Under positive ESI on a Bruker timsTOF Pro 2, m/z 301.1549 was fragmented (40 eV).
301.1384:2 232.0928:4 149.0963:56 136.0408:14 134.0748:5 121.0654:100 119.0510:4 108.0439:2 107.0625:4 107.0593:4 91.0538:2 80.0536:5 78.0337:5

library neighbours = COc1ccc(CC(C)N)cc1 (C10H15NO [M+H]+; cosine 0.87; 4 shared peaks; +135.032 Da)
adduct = [M+H]+
formula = C17H20N2O3
fragments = 149.0963 C10H13O+; 136.0408 C7H6NO2+; 134.0748 C9H10O+; 121.0654 C8H9O+; 78.0337 C5H4N+
groups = amide, methoxy, benzene ring, pyridine
smiles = CCC(NC(=O)Cn1ccccc1=O)c1ccc(OC)cc1
